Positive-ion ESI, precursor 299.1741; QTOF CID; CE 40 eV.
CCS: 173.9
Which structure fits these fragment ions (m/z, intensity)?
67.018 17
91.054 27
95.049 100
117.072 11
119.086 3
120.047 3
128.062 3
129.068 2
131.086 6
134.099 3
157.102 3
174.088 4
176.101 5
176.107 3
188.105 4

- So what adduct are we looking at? [M+Na]+
- Which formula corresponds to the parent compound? C16H24N2O2
- What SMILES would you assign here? CC1(C)CN(C(=O)CCC(N)c2ccccc2)CCO1
